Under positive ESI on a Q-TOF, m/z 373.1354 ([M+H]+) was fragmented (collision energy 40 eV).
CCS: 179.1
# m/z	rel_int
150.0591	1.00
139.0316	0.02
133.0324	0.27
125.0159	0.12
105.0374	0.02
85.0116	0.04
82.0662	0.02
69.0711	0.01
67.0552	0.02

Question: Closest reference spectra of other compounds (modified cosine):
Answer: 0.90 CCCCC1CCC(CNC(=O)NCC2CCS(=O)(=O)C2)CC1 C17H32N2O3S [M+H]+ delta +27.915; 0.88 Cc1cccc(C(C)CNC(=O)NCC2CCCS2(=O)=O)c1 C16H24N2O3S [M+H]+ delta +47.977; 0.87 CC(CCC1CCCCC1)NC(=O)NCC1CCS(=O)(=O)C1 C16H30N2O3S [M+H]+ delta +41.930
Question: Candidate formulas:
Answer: C17H25ClN2O3S (+1.8 ppm), C13H24ClF2N4O2P (-3.3 ppm), C13H21N6O5P (-8.0 ppm), C14H24F3N2O2PS (+8.9 ppm); 111 CHNOPSFCl formulas within 10 ppm
Question: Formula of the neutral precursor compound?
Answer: C17H25ClN2O3S
Question: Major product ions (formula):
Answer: 150.0591 C5H12NO2S+; 133.0324 C5H9O2S+; 125.0159 C7H6Cl+; 85.0116 C4H5S+
Question: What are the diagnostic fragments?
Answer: 125.0159 = chlorobenzyl
Question: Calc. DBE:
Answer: 6
Question: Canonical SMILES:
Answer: CC(C)C(CNC(=O)NCC1CCCS1(=O)=O)c1ccc(Cl)cc1
